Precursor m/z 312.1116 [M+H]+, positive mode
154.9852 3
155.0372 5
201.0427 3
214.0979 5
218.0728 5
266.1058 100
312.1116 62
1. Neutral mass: 311.1037
2. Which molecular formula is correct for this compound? C14H18ClN3O3
3. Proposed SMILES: CC(C)c1ncc(Cl)c(C(=O)N2CCC(C)(C(=O)O)C2)n1
4. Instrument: Orbitrap ID-X
5. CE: NCE 20%
